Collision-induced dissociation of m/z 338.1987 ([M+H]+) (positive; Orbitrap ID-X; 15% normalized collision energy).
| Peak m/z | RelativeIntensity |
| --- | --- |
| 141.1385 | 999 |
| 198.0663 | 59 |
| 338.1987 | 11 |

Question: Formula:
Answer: C19H23N5O
Question: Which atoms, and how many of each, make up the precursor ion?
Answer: C19H24N5O+
Question: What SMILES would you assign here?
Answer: c1ccccc1-c1ccc(NC(=O)N2CCC(N3CCCC3)C2)nn1
